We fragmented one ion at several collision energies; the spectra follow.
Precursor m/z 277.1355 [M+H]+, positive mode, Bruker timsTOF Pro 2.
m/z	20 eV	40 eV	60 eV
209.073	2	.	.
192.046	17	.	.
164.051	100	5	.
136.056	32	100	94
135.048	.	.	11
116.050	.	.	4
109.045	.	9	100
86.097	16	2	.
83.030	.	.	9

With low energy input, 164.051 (C9H7FNO+) is the prominent product ion; with high energy input, 109.045 (C7H6F+) is.
{"formula": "C15H17FN2O2", "smiles": "C1C(=O)N(CC(=O)NC2CC2(C)C)c2ccc(F)cc21", "name": "N-[(1S)-2,2-dimethylcyclopropyl]-2-(5-fluoro-2-oxo-2,3-dihydro-1H-indol-1-yl)acetamide"}
